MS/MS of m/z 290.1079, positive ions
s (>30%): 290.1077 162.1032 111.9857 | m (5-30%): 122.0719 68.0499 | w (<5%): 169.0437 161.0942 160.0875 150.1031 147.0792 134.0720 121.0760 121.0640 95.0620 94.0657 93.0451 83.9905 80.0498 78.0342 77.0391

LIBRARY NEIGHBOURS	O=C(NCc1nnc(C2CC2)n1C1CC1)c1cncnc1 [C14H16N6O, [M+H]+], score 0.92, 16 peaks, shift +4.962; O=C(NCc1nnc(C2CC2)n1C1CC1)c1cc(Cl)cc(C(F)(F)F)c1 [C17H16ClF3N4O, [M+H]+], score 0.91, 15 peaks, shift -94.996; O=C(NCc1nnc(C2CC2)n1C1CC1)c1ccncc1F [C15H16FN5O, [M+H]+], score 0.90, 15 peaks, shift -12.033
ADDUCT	[M+H]+
CANDIDATE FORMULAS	C8H18F2N3O4P (+1.1 ppm), C10H13F6N3 (-2.6 ppm), C13H21ClNO2P (+2.7 ppm), C13H15N5OS (+3.1 ppm); 33 CHNOPSFCl formulas within 10 ppm
FORMULA	C13H15N5OS
FRAGMENTS	162.1032 C9H12N3+, 150.1031 C8H12N3+, 134.0720 C7H8N3+, 122.0719 C6H8N3+, 111.9857 C4H2NOS+, 93.0451 C5H5N2+, 83.9905 C3H2NS+
SMILES	O=C(NCc1nnc(C2CC2)n1C1CC1)c1cscn1
INSTRUMENT	Bruker timsTOF Pro 2
COLLISION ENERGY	20/40/60 eV combined
CCS	166.4
